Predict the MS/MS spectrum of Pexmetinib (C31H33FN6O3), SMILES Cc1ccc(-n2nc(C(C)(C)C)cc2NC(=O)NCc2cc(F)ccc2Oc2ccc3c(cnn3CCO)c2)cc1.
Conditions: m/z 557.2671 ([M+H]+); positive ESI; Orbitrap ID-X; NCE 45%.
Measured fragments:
ions:
  - {x: 174.1028, ab: 42.6, ion: "C10H12N3+"}
  - {x: 200.0821, ab: 9.5, ion: "C11H10N3O+"}
  - {x: 230.1657, ab: 81.1, ion: "C14H20N3+"}
  - {x: 256.1450, ab: 100.0, ion: "C15H18N3O+"}
  - {x: 285.1040, ab: 3.6, ion: "C16H14FN2O2+"}
